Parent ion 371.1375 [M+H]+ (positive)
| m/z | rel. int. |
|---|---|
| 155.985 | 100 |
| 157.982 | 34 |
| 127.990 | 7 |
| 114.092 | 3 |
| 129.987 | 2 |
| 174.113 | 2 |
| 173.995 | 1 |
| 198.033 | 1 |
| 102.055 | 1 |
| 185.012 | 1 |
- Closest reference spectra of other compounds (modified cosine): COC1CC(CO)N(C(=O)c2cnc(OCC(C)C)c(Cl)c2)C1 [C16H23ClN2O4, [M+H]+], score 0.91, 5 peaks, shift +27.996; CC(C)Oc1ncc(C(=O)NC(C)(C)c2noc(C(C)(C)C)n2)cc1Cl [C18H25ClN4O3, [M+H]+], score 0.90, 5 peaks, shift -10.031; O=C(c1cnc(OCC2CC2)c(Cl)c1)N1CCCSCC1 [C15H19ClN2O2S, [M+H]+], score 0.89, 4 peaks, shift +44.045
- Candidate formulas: C17H23ClN2O5 (+1.8 ppm), C15H28ClFN2OS2 (-3.6 ppm), C15H20ClFN6O2 (-4.9 ppm), C20H19FN2O4 (-7.2 ppm), C10H19F5N4O5 (+7.2 ppm); 104 CHNOPSFCl formulas within 10 ppm
- What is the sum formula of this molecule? C17H23ClN2O5
- Assign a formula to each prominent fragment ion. 155.985 C6H3ClNO2+; 127.990 C5H3ClNO+
- Which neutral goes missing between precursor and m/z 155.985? C11H21NO3
- SMILES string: CC(C)Oc1ncc(C(=O)N(CCC(=O)O)C2CCOCC2)cc1Cl
- Instrument: Bruker timsTOF Pro 2
- Which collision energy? 40 eV
- Collision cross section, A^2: 190.3
